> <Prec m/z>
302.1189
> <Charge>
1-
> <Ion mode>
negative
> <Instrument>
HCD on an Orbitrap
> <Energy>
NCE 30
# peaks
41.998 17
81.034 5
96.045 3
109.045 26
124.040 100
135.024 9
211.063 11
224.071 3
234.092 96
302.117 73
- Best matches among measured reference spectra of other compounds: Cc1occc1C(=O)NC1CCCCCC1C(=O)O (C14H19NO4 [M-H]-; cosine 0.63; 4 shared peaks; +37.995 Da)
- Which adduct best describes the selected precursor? [M-H]-
- Possible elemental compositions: C12H19ClFN5O (-0.1 ppm), C15H20F3NS (-2.2 ppm), C17H18FNO3 (-3.0 ppm), C8H20F2N5O3P (-3.3 ppm); 18 CHNOPSFCl formulas within 5 ppm
- Give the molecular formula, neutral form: C17H18FNO3
- Report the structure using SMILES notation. C(NC(=O)Cc1ccc(F)cc1)C(O)(c1ccco1)C1CC1
